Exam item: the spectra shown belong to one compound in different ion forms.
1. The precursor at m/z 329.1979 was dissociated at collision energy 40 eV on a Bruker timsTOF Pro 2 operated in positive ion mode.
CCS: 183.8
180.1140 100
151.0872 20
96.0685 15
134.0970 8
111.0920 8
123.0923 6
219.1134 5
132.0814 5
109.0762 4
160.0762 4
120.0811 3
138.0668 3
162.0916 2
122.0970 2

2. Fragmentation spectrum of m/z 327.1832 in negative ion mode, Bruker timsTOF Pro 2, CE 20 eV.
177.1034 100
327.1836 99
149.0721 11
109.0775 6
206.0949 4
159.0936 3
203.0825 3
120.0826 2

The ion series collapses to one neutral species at 328.1906 from 329.1979 as [M+H]+; 328.1905 from 327.1832 as [M-H]-.
{"formula": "C18H24N4O2", "fragments": "from the [M+H]+ precursor, 180.1140 C9H14N3O+, 151.0872 C8H11N2O+, 134.0970 C9H12N+, 111.0920 C6H11N2+, 96.0685 C5H8N2+", "smiles": "Cc1cccc(C)c1NC(=O)CNC(=O)Cn1ccnc1C(C)C"}
